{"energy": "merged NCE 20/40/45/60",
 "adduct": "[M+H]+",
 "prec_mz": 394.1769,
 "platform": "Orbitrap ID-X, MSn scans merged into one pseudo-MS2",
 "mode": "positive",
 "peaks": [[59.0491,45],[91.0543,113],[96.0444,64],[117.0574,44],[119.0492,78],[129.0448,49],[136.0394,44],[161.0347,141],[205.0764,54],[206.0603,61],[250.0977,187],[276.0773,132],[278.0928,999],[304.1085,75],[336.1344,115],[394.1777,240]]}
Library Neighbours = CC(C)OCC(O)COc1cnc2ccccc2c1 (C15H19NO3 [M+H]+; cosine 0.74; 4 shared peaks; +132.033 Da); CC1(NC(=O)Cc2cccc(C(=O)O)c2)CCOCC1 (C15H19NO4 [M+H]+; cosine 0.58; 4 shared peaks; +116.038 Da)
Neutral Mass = 393.1689
Candidate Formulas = C18H30F2NO2PS (-1.7 ppm), C12H27ClF3N7S (+1.8 ppm), C22H23N3O4 (+2.0 ppm), C10H26F3N9S2 (-2.1 ppm), C13H30Cl2FN5O3 (-3.4 ppm); 46 CHNOPSFCl formulas within 5 ppm
Formula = C22H23N3O4
Rdbe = 13
Class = Organoheterocyclic compounds > Diazanaphthalenes > Benzodiazines
Groups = methoxy, aniline nitrogen, benzene ring, pyrimidine, alkyne
Smiles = COCCOc1cc2c(Nc3cccc(C#C)c3)ncnc2cc1OCCOC
Name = Erlotinib
